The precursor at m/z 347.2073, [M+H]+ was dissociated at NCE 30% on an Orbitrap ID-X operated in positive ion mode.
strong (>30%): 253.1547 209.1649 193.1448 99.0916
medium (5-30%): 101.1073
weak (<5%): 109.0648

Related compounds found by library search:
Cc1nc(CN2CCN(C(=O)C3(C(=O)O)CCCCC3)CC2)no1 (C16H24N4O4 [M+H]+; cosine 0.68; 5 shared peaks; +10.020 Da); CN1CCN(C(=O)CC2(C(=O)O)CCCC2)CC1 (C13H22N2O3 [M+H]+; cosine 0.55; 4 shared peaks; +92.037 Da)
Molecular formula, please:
C18H26N4O3
What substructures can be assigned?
carboxylic acid, amide, tertiary amine, piperazine
Output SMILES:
O=C(O)C(C(=O)N1CCN(CCc2cnccn2)CC1)C1CCCC1
